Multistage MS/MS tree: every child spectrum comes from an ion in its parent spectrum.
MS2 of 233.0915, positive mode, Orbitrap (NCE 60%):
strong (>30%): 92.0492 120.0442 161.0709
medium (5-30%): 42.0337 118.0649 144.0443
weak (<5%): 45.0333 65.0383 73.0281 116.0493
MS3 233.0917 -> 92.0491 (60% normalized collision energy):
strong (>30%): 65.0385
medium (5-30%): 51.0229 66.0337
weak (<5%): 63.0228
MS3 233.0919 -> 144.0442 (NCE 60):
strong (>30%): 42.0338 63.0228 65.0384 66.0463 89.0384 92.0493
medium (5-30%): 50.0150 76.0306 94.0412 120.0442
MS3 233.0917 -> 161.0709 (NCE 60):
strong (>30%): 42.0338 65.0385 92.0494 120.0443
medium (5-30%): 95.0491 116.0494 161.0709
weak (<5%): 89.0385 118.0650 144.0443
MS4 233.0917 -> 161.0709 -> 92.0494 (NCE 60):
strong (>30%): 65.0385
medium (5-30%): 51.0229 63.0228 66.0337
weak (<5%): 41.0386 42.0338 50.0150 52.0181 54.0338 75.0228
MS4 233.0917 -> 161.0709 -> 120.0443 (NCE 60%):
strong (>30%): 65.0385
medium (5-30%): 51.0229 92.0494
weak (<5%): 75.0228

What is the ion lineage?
C12H13N2O3+ -(C3H7NO2)-> C9H6NO+
C12H13N2O3+ -(C3H4O2)-> C9H9N2O+ -(C2H3N)-> C7H6NO+
Question: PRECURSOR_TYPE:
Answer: [M+H]+
Question: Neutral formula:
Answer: C12H12N2O3
Question: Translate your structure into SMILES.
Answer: Cc1nc2ccccc2c(=O)n1CCC(=O)O
Question: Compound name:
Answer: 3-(2-METHYL-4-OXO-4H-QUINAZOLIN-3-YL)-PROPIONIC ACID
